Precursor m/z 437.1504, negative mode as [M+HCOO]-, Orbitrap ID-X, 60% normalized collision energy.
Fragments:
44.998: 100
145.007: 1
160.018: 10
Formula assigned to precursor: C19H25N4O6S-
Empirical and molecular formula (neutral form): C18H24N4O4S
In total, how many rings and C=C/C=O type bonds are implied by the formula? 9
Which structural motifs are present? amide, methoxy, sulfonamide, benzene ring, piperidine, imidazole
Structure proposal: COc1cccc(CNC(=O)C2CCN(S(=O)(=O)c3cn(C)cn3)CC2)c1
Proposed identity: N-[(3-METHOXYPHENYL)METHYL]-1-[(1-METHYL-1H-IMIDAZOL-4-YL)SULFONYL]PIPERIDINE-4-CARBOXAMIDE
